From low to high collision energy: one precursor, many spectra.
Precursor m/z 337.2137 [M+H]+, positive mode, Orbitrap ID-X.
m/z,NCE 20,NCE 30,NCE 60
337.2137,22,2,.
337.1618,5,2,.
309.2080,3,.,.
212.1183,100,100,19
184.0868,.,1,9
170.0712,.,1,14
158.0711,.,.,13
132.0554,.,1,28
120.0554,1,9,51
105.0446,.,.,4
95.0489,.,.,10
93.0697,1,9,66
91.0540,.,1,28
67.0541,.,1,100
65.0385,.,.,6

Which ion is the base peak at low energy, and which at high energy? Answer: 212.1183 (C13H14N3+) and 67.0541 (C5H7+), respectively.
{"formula": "C19H24N6", "smiles": "CC(C)(C)c1cn(C2CC3CCC(C2)N3c2cccc(C#N)n2)nn1"}
